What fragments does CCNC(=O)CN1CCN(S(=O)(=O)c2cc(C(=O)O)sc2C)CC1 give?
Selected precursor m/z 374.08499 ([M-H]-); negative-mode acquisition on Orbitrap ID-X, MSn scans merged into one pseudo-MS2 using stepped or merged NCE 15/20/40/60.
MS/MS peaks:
medium (5-30%): 63.96229,64.97010,79.98106,97.01170,160.97355,168.11397
tall (30-100%): 175.98441,330.09480
